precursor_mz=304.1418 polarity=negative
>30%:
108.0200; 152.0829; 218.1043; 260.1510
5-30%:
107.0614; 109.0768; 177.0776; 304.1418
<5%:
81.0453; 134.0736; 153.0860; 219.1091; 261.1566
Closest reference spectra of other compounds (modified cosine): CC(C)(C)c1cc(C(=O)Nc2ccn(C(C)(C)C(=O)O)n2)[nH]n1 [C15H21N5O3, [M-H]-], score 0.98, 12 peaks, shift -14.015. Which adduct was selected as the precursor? [M-H]-. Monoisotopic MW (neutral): 305.1488. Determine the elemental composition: C14H19N5O3. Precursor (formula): C14H18N5O3-. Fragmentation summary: 260.1510 C13H18N5O-; 218.1043 C10H12N5O-; 152.0829 C7H10N3O-; 109.0768 C6H9N2-; 108.0200 C4H2N3O-; 107.0614 C6H7N2-. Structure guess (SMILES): CCCc1cc(C(=O)Nc2ccn(C(C)(C)C(=O)O)n2)[nH]n1. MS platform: Bruker timsTOF Pro 2. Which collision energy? 20/40/60 eV combined. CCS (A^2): 178.1.
